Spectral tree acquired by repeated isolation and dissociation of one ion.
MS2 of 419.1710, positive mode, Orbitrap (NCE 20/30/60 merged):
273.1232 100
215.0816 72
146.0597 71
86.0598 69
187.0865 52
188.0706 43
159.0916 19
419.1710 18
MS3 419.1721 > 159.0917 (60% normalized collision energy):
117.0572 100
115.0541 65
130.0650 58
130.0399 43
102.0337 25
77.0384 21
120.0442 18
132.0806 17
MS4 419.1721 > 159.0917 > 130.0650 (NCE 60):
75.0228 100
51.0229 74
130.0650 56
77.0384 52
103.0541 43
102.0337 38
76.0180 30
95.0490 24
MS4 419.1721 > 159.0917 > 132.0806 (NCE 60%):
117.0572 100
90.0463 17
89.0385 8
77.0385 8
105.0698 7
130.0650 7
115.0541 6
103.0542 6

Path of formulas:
C23H23N4O4+ -(C13H12N2O4)-> C10H11N2+ -(CH3N)-> C9H8N+
C23H23N4O4+ -(C13H12N2O4)-> C10H11N2+ -(CHN)-> C9H10N+
adduct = [M+H]+
formula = C23H22N4O4
class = Organic acids and derivatives > Carboxylic acids and derivatives
smiles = c1cccc2c(=O)n(CCCC(=O)NC(Cc3c[nH]c4ccccc34)C(=O)O)cnc12
